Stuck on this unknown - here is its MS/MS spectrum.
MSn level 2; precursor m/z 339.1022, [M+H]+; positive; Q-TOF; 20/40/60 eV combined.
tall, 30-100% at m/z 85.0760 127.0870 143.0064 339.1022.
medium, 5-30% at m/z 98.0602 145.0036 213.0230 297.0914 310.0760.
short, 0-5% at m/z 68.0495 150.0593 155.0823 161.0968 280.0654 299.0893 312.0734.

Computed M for [M+H]+: 339.1022 - 1.0073 = 338.0949
formula_candidates=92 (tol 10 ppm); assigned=C15H16ClFN4O2; error=+1.0 ppm; rdbe=9
Candidate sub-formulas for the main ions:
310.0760 C14H14ClFN3O2+, loss of CH3N
297.0914 C13H15ClFN4O+, loss of ketene (C2H2O)
280.0654 C13H12ClFN3O+, loss of C2H5NO
213.0230 C9H7ClFN2O+, loss of C6H10N2O
143.0064 C7H5ClF+, loss of C8H12N4O2
127.0870 C6H11N2O+, loss of C9H6ClFN2O
98.0602 C5H8NO+, loss of C10H9ClFN3O
85.0760 C4H9N2+, loss of C11H8ClFN2O2
68.0495 C4H6N+, loss of C11H11ClFN3O2
Fragment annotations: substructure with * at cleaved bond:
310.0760 *C(=O)N1CCC(*)(c2nc(Cc3c(F)cccc3Cl)no2)C1
297.0914 *N1CCC(N)(c2nc(Cc3c(F)cccc3Cl)no2)C1
213.0230 *c1nc(Cc2c(F)cccc2Cl)no1
143.0064 *Cc1c(F)cccc1Cl
Our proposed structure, CC(=O)N1CCC(N)(c2nc(Cc3c(F)cccc3Cl)no2)C1, matches the formula C15H16ClFN4O2.
